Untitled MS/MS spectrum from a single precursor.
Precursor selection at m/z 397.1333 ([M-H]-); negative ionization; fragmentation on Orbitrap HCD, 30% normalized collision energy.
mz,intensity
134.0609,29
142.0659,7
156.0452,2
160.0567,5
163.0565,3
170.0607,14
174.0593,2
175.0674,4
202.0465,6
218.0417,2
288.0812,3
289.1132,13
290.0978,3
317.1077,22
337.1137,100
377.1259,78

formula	C20H19F5N2O
groups	secondary amine, benzene ring, indole, aryl fluoride
smiles	Fc1ccc2c(CCNCc3cccc(OCC(F)(F)C(F)F)c3)c[nH]c2c1
name	Idalopirdine
